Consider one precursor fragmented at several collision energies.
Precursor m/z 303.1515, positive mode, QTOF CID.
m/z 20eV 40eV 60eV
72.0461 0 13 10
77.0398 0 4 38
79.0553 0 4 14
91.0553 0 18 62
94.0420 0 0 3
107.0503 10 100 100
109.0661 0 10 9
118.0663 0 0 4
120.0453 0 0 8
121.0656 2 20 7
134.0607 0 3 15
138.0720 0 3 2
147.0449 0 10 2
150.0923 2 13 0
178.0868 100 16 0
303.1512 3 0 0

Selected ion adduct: [M+H]+. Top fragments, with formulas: 178.0868 C10H12NO2+; 147.0449 C9H7O2+; 72.0461 C3H6NO+. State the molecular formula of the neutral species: C17H19FN2O2. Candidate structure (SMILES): c1(F)ccc(C)cc1NCc1ccccc1OCC(=O)NC. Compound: 2-(2-{[(2-fluoro-5-methylphenyl)amino]methyl}phenoxy)-N-methylacetamide.
